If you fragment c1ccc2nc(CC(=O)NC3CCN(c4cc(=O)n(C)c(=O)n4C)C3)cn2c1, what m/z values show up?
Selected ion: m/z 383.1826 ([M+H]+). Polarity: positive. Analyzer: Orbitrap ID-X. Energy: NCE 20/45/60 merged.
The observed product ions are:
* 70.0648	14
* 82.0284	9
* 131.0600	85
* 151.0863	15
* 158.0710	8
* 159.0550	100
* 208.1080	40
* 383.1827	52
